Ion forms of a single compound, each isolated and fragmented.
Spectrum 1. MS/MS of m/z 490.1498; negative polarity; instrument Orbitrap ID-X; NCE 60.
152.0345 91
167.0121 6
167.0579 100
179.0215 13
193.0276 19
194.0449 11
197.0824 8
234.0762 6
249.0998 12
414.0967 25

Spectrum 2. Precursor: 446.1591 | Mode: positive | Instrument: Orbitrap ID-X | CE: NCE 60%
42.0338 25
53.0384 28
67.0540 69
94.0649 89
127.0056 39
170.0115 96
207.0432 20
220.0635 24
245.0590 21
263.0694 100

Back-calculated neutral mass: 445.1516 from 490.1498 as [M+HCOO]-; 445.1518 from 446.1591 as [M+H]+.
Chemical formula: C21H24ClN5O4
Assign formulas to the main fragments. from the [M+H]+ precursor, 263.0694 C12H12ClN4O+, 94.0649 C6H8N+, 67.0540 C5H7+, 53.0384 C4H5+, 42.0338 C2H4N+
Give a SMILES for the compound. COc1cc(NC(=O)C2CCCN(c3nnc4ccc(Cl)cn34)C2)cc(OC)c1OC
Chemical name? 1-{6-CHLORO-[1,2,4]TRIAZOLO[4,3-A]PYRIDIN-3-YL}-N-(3,4,5-TRIMETHOXYPHENYL)PIPERIDINE-3-CARBOXAMIDE
